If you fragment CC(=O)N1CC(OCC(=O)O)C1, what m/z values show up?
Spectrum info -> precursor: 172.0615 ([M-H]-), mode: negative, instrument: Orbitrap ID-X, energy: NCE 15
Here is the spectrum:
41.9981[0.05] <CNO-> / 58.0294[0.56] <C2H4NO-> / 72.9927[0.05] <C2HO3-> / 74.0243[0.03] / 75.0083[0.14] <C2H3O3-> / 82.0294[0.05] <C4H4NO-> / 100.0400[0.15] <C4H6NO2-> / 112.0401[0.08] <C5H6NO2-> / 114.0557[0.18] <C5H8NO2-> / 130.0506[1.00] <C5H8NO3-> / 172.0612[0.28] <C7H10NO4->
